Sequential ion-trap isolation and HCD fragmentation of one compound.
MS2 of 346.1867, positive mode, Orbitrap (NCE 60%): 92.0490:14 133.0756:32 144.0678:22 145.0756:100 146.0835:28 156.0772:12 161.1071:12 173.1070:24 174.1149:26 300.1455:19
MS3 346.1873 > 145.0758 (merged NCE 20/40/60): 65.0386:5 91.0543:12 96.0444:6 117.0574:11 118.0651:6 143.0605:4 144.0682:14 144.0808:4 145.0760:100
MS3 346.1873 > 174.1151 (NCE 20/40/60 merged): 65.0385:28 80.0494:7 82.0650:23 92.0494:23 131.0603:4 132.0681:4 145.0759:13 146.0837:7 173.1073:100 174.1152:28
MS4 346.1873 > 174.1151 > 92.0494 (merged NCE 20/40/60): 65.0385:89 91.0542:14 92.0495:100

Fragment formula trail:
C17H24N5O3+ -(C8H15N3O3)-> C9H9N2+
C17H24N5O3+ -(C6H10N3O3)-> C11H14N2+ -(C5H8N)-> C6H6N+
Q: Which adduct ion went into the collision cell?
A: [M+H]+
Q: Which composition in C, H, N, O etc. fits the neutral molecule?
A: C17H23N5O3
Q: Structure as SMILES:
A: COc1cc(OC)nc(NCc2ccnc(N3CCCC(O)C3)c2)n1
